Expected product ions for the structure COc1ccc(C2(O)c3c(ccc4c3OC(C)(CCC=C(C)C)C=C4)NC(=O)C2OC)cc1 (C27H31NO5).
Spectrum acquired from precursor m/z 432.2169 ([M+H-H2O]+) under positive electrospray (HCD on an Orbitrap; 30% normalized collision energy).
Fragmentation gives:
over 30%: 310.1077 [C18H16NO4+], 432.2179 [C27H30NO4+], 344.1285 [C22H18NO3+], 81.0696 [C6H9+], 364.1548 [C22H22NO4+], 109.1009 [C8H13+], 306.1129 [C19H16NO3+] | 5 to 30%: 278.0817 [C17H12NO3+], 332.1287 [C21H18NO3+], 93.0696 [C7H9+], 338.1390 [C20H20NO4+], 352.1545 [C21H22NO4+]
